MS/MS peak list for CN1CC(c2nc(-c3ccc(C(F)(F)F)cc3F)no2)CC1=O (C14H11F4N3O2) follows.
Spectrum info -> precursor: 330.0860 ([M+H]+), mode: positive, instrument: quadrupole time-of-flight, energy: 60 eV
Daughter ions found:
abundant (above 30% of base peak):
98.0603 [C5H8NO+]
less abundant (5-30%):
70.0655 [C4H8N+]	163.0165 [C7H3F4+]	170.0221
low abundance (below 5%):
80.0498 [C5H6N+]	158.0216	185.0317 [C8H4F3N2+]	205.0385 [C8H5F4N2+]
